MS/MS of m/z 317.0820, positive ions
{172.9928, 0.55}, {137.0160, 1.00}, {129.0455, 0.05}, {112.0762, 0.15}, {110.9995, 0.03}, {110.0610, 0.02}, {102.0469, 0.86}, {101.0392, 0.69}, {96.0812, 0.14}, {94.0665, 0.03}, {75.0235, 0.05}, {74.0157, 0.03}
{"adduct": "[M+H]+", "neutral_mass": "316.0745", "candidate_formulas": "C14H18Cl2N2O2 (+0.6 ppm), C14H13N4O3P (+6.9 ppm), C15H21ClOS2 (+7.9 ppm), C21H13FS (+8.0 ppm), C8H10F2N10S (-9.9 ppm); 73 CHNOPSFCl formulas within 10 ppm", "formula": "C14H18Cl2N2O2", "fragments": "172.9928 C8H7Cl2+; 137.0160 C8H6Cl+; 112.0762 C6H10NO+; 102.0469 C8H6+; 101.0392 C8H5+; 96.0812 C6H10N+; 75.0235 C6H3+", "smiles": "O=C(N)C1(O)CCCN(CCc2cc(Cl)cc(Cl)c2)C1", "instrument": "Bruker timsTOF Pro 2", "collision_energy": "60 eV", "ccs": "169.2"}
